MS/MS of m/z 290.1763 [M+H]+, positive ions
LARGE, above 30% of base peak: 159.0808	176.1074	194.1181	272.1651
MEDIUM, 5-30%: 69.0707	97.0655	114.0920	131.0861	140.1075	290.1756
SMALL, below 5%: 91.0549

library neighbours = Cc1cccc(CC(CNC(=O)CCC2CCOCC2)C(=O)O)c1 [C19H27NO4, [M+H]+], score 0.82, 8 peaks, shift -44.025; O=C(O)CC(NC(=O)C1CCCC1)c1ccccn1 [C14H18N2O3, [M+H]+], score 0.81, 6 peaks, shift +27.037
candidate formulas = C17H23NO3 (+4.3 ppm), C15H20FN5 (-4.3 ppm), C12H24ClN5O (+7.2 ppm), C10H20FN7O2 (+9.6 ppm); 12 CHNOPSFCl formulas within 10 ppm
formula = C17H23NO3
precursor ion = C17H24NO3+
smiles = CC(NC(=O)C1CCCC1)C(Cc1ccccc1)C(=O)O
name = 2-benzyl-3-(cyclopentylformamido)butanoic acid
instrument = Bruker timsTOF Pro 2
collision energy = 20 eV
